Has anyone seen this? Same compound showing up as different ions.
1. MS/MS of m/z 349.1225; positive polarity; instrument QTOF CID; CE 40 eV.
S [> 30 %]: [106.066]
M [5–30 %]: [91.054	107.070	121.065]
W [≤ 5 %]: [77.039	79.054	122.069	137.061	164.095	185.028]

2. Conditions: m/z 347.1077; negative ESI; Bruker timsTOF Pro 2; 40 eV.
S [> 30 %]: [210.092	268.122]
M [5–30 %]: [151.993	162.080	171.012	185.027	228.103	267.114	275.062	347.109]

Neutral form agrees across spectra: 348.1152 from 349.1225 as [M+H]+, 348.1150 from 347.1077 as [M-H]-.
Formula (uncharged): C17H20N2O4S
For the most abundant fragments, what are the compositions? from the [M+H]+ precursor, 121.065 C8H9O+, 106.066 C7H8N+, 91.054 C7H7+, 79.054 C6H7+, 77.039 C6H5+
Which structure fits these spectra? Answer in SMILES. c1(C)cc(OC)ccc1S(=O)(=O)Nc1ccc(CC(=O)NC)cc1
